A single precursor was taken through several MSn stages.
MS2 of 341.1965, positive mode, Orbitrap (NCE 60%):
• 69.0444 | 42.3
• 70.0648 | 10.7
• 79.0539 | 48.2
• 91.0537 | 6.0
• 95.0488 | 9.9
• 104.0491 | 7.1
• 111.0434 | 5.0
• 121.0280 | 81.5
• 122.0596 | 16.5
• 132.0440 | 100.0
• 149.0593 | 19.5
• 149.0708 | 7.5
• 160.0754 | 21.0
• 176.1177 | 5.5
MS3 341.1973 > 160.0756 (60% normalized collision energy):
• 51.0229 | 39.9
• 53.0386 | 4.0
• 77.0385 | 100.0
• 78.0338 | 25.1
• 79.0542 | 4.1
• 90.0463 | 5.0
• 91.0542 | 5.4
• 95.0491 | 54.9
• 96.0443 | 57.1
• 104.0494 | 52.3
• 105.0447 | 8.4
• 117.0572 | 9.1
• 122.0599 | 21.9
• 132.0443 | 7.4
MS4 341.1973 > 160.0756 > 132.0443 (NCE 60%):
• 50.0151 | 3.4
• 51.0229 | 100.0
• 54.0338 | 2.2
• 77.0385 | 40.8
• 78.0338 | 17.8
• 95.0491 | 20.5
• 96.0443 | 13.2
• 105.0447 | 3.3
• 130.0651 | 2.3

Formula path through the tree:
C19H25N4O2+ -(C9H15N3O)-> C10H10NO+ -(C2H4)-> C8H6NO+
Ionized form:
[M+H]+
Which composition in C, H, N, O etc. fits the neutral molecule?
C19H24N4O2
Please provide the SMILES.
O=C(NC1CC(Cn2cccn2)CC1O)c1ccc(C2CCC2)nc1
